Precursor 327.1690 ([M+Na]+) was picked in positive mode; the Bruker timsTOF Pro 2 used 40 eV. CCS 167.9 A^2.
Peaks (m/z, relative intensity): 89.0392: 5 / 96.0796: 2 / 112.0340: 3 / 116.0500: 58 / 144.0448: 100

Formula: C17H24N2O3
Smiles: COCCN1CCCN(C(=O)C(C)c2ccccc2)CC1=O
Name: 1-(2-methoxyethyl)-4-(2-phenylpropanoyl)-1,4-diazepan-2-one
